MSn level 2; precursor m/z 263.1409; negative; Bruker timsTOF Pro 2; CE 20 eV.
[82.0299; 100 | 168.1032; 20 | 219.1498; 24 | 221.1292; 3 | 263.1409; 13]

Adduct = [M-H]-
Candidate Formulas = C7H20N8OS (+0.4 ppm), C14H20N2O3 (+3.0 ppm), C12H22F2N2S (+3.8 ppm); 13 CHNOPSFCl formulas within 10 ppm
Formula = C14H20N2O3
Fragments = 219.1498 C13H19N2O-; 168.1032 C9H14NO2-; 82.0299 C4H4NO-
Smiles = Cc1cc(CN2C(C(=O)O)CC3CCCCC32)no1
Name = 1-[(5-methyl-1,2-oxazol-3-yl)methyl]-octahydro-1H-indole-2-carboxylic acid
